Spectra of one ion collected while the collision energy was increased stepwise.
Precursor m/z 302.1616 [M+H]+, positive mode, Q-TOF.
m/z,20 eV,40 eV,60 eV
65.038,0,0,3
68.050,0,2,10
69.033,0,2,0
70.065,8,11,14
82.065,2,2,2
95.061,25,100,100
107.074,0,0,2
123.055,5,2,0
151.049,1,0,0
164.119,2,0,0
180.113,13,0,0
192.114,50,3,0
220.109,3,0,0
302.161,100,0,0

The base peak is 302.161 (C15H20N5O2+) when the collision energy is low and 95.061 (C5H7N2+) when it is high.
Q: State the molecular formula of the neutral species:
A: C15H19N5O2
Q: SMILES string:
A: Cc1cnn(CC(=O)N2CCCC2c2noc(C3CC3)n2)c1
Q: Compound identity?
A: 1-[2-(5-cyclopropyl-1,2,4-oxadiazol-3-yl)pyrrolidin-1-yl]-2-(4-methyl-1H-pyrazol-1-yl)ethan-1-one
